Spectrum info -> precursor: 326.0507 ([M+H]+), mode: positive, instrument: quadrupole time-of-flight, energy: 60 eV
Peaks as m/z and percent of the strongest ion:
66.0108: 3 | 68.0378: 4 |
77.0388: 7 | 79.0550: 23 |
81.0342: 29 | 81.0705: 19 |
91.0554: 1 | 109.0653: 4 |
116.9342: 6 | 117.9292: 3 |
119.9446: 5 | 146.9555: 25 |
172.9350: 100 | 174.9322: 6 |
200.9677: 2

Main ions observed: 172.9350 C4H2BrN2O+, 146.9555 C3H4BrN2+, 109.0653 C7H9O+, 81.0705 C6H9+, 81.0342 C5H5O+, 79.0550 C6H7+, 77.0388 C6H5+. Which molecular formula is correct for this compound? C13H16BrN3O2. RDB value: 7. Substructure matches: amide, furan, pyrazole, aryl bromide. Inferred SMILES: CCn1ncc(Br)c1C(=O)NC(C)Cc1ccco1.
